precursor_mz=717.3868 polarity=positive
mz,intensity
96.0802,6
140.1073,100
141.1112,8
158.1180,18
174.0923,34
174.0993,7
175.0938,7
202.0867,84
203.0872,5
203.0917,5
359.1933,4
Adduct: [2M+H]+
Formula: C20H26N2O4
Smiles: O=C(O)CCC1CCCN(C(=O)Cc2ccc(N3CCCC3=O)cc2)C1
Name: 3-(1-{2-[4-(2-oxopyrrolidin-1-yl)phenyl]acetyl}piperidin-3-yl)propanoic acid
Instrument: Bruker timsTOF Pro 2
Collision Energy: 60 eV
Ccs: 258.6
